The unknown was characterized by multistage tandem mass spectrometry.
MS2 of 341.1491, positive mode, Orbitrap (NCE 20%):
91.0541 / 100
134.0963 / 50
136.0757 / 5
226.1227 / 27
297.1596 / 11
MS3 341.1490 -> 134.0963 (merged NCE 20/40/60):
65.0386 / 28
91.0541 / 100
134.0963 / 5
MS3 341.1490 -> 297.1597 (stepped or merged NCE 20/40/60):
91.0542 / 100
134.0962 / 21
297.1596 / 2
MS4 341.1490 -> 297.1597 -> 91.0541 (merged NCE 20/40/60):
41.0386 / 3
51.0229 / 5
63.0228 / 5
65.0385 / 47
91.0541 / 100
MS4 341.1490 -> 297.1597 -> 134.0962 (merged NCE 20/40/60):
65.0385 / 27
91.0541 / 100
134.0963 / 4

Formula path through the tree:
C19H21N2O4+ -(C10H9NO4)-> C9H12N+
C19H21N2O4+ -(CO2)-> C18H21N2O2+ -(C11H14N2O2)-> C7H7+
C19H21N2O4+ -(CO2)-> C18H21N2O2+ -(C9H9NO2)-> C9H12N+
Which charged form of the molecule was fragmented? [M+H]+
Which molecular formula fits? C19H20N2O4
Please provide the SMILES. CC(NC(=O)OCc1ccccc1)C(=O)NCC(=O)c1ccccc1
